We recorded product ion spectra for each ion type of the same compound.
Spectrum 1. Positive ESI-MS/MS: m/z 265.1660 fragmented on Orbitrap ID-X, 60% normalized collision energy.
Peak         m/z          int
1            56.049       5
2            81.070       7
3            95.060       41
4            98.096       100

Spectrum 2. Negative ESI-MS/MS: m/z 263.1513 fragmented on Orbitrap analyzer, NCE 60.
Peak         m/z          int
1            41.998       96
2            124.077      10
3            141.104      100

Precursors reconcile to 264.1587 from 265.1660 as [M+H]+, 264.1586 from 263.1513 as [M-H]-.
{"formula": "C13H20N4O2", "fragments": "from the [M+H]+ precursor, 98.096 C6H12N+, 95.060 C5H7N2+, 81.070 C6H9+, 56.049 C3H6N+", "smiles": "C(N)(=O)C1(NC(=O)Cc2cnn(C)c2)CCCCC1"}
